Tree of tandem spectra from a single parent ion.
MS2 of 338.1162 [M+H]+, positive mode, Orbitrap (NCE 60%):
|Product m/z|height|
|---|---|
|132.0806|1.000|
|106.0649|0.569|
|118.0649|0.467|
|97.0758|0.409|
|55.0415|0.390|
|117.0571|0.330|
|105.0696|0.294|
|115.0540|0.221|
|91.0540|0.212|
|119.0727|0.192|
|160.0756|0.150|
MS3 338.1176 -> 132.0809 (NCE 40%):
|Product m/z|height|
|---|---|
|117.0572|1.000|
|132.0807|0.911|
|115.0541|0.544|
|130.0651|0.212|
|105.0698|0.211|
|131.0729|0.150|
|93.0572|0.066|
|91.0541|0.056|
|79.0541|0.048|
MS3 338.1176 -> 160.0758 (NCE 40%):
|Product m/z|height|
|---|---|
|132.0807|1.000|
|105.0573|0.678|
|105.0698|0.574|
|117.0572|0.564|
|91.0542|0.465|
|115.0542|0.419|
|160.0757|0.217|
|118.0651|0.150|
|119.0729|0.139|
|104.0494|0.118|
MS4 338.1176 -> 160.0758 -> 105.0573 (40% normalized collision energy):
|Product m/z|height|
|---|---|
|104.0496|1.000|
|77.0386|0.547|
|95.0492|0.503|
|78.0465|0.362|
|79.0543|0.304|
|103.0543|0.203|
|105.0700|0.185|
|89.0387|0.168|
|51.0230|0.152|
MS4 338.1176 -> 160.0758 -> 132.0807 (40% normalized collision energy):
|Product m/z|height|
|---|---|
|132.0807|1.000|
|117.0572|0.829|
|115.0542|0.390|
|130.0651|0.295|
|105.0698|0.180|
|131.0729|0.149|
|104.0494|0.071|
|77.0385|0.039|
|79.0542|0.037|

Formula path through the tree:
C15H20N3O4S+ -(C6H10N2O4S)-> C9H10N+
C15H20N3O4S+ -(C5H10N2O3S)-> C10H10NO+ -(C3H3O)-> C7H7N+
C15H20N3O4S+ -(C5H10N2O3S)-> C10H10NO+ -(CO)-> C9H10N+
FORMULA	C15H19N3O4S
SMILES	Cc1cnn(C)c1S(=O)(=O)Nc1ccc(CCCC(=O)O)cc1
